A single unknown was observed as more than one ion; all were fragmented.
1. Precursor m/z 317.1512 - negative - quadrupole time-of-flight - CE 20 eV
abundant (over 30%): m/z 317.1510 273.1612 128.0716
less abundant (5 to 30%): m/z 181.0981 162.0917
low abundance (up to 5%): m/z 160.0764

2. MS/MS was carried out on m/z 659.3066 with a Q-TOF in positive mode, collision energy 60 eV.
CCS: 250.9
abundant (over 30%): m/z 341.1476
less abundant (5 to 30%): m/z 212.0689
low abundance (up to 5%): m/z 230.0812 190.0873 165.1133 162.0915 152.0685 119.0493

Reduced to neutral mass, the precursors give 318.1585 from 317.1512 as [M-H]-, 318.1587 from 659.3066 as [2M+Na]+.
FORMULA: C17H22N2O4
FRAGMENTS: from the [2M+Na]+ precursor, 341.1476 C17H22N2NaO4+; 212.0689 C11H11NNaO2+; 190.0873 C11H12NO2+; 119.0493 C8H7O+
SMILES: Cc1ccc(C(=O)N(C)CC(=O)N2CCCC(C(=O)O)C2)cc1
